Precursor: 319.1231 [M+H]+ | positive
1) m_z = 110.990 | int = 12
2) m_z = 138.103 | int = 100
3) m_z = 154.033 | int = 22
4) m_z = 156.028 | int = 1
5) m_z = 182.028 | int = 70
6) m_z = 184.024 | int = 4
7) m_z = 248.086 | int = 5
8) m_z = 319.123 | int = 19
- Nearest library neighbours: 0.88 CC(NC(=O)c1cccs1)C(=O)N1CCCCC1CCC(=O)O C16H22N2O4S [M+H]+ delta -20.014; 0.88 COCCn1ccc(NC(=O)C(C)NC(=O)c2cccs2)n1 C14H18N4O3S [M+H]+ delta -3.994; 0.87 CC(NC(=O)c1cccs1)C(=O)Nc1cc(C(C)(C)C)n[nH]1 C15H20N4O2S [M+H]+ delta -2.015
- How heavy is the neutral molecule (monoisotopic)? 318.1150
- Formula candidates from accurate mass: C7H20ClFN8OS (+1.5 ppm), C15H18N4O2S (+2.4 ppm), C13H23N2O3PS (-2.8 ppm), C16H19N2O3P (+7.8 ppm), C8H23N4O5PS (+9.9 ppm); 59 CHNOPSFCl formulas within 10 ppm
- Formula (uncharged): C15H18N4O2S
- From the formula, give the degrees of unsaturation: 9
- Which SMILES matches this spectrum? CN(CC(=O)Nc1cc(C2CC2)nn1C)C(=O)c1cccs1
- MS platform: Bruker timsTOF Pro 2
- Which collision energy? 20 eV
- CCS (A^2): 176.7
